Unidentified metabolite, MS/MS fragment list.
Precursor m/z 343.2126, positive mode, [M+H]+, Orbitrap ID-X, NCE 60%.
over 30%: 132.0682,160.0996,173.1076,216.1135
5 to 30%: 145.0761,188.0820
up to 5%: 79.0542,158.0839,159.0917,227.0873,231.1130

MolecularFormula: C19H26N4O2. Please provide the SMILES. C1CC2(CCO2)CCN1C(=O)NCCc1nc2ccccc2n1CC.
